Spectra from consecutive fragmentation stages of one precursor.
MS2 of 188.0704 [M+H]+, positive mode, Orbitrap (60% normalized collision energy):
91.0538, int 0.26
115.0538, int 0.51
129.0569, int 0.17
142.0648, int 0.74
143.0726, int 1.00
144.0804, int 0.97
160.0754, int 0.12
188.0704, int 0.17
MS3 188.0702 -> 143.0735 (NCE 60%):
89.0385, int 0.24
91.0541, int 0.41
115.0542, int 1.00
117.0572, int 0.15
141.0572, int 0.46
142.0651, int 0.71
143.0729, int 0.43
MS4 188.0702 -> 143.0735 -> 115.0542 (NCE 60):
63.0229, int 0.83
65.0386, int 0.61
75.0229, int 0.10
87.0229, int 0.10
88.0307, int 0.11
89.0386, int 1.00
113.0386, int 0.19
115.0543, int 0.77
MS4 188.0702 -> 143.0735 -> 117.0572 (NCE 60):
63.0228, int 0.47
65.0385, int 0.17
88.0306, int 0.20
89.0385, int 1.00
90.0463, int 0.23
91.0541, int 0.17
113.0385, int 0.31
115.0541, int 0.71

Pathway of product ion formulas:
C11H10NO2+ -(CHO2)-> C10H9N+ -(CH2N)-> C9H7+
C11H10NO2+ -(CHO2)-> C10H9N+ -(C2H2)-> C8H7N+
1. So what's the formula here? C11H9NO2
2. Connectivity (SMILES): n1cccc2c(C(=O)O)ccc(C)c12
